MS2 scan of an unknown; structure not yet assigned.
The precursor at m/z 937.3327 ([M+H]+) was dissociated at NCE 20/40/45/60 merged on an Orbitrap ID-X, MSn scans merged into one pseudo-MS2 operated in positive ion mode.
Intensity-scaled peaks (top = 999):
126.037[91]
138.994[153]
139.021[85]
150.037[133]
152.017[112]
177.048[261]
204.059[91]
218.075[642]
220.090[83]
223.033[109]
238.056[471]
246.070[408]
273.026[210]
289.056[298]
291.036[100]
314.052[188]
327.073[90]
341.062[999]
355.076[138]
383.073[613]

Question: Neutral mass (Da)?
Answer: 936.3250
Question: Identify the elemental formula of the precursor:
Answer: C48H55Cl2N10O2S2+
Question: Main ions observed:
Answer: 383.073 C19H16ClN4OS+, 341.062 C17H14ClN4S+, 314.052 C16H13ClN3S+, 177.048 C9H9N2S+
Question: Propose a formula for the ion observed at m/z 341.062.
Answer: C17H14ClN4S+
Question: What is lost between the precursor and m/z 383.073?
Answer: C29H39ClN6OS
Question: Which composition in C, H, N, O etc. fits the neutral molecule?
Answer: C48H54Cl2N10O2S2
Question: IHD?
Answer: 26
Question: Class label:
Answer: Organoheterocyclic compounds / Thienodiazepines
Question: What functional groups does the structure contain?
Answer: amide, benzene ring, thiophene, aryl chloride, long alkyl chain
Question: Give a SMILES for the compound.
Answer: Cc1sc2c(c1C)C(c1ccc(Cl)cc1)=NC(CC(=O)NCCCCCCCCCCNC(=O)CC1N=C(c3ccc(Cl)cc3)c3c(sc(C)c3C)-n3c(C)nnc31)c1nnc(C)n1-2
